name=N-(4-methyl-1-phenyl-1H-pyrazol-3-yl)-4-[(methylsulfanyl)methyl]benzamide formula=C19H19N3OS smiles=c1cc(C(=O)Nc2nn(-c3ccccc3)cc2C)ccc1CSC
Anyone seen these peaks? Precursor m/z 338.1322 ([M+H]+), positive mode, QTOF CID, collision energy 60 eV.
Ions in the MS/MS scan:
strong (>30%): 89.0387 90.0465 118.0417
medium (5-30%): 137.0424 165.0377 172.0877 173.0951 272.1181 273.1251
weak (<5%): 77.0390 117.0577 122.0185 130.0657 155.0611 169.0761 258.1029
